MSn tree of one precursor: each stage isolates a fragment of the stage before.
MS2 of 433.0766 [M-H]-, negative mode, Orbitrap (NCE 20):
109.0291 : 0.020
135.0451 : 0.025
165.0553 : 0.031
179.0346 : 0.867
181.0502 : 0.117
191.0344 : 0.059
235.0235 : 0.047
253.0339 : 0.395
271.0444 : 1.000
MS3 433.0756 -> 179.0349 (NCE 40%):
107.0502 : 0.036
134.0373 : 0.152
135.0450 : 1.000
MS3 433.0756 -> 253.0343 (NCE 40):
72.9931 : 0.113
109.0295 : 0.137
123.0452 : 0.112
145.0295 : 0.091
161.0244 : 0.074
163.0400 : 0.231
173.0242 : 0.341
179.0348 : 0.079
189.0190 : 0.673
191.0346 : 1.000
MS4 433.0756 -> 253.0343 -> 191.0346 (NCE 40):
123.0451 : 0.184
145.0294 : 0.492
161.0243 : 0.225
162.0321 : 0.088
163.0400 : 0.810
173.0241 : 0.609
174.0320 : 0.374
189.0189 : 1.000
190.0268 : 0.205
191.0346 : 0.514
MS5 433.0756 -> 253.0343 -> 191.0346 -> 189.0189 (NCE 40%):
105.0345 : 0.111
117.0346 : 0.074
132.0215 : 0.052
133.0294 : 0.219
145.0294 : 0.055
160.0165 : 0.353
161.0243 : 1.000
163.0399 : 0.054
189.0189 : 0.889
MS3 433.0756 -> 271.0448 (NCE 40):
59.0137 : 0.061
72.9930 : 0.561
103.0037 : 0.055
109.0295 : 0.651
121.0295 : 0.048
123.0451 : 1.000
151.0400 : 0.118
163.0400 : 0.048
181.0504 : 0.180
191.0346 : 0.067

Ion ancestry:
C20H17O11- -(C11H10O7)-> C9H7O4-
C20H17O11- -(C9H8O4)-> C11H9O7- -(CH2O3)-> C10H7O4- -(H2)-> C10H5O4-
C20H17O11- -(C9H6O3)-> C11H11O8-
Empirical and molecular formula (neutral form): C20H18O11. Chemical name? Fukinolic acid. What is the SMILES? O=C(C=Cc1ccc(O)c(O)c1)OC(C(=O)O)C(O)(Cc1ccc(O)c(O)c1)C(=O)O.
